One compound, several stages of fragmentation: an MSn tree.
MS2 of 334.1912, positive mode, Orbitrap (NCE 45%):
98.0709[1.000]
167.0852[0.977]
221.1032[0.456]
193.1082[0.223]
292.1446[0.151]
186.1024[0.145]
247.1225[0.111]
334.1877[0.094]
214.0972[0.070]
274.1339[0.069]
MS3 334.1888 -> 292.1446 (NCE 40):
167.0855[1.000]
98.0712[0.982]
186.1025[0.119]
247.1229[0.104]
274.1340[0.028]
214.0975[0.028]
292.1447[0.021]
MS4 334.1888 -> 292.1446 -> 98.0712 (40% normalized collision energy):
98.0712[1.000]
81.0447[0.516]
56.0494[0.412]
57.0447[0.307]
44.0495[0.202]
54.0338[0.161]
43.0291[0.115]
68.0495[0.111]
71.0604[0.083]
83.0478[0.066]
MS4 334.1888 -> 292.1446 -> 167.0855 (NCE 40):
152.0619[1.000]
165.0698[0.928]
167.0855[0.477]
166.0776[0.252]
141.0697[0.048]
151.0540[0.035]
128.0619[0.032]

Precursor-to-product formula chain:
C21H24N3O+ -(C3H6)-> C18H18N3O+ -(C14H10O)-> C4H8N3+
C21H24N3O+ -(C3H6)-> C18H18N3O+ -(C5H7N3O)-> C13H11+
Precursor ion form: [M+H]+. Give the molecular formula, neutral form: C21H23N3O. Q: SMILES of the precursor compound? Cc1cc(NC(=O)C(c2ccccc2)c2ccccc2)n(C(C)C)n1.
